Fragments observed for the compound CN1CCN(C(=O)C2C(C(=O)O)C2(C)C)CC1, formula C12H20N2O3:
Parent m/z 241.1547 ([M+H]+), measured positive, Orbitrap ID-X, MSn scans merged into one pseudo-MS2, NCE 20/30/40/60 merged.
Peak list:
42.0338:70[C2H4N+] 43.0178:69[C2H3O+] 44.0495:97[C2H6N+] 58.0650:297[C3H8N+] 67.0541:213[C5H7+] 70.0286:80[C3H4NO+] 71.0490:121[C4H7O+] 95.0491:74[C6H7O+] 98.0838:170[C5H10N2+] 101.1073:718[C5H13N2+] 113.0597:88[C6H9O2+] 127.0865:124[C6H11N2O+] 141.0547:126[C7H9O3+] 166.0864:104[C9H12NO2+] 223.1442:999[C12H19N2O2+] 241.1547:204[C12H21N2O3+]
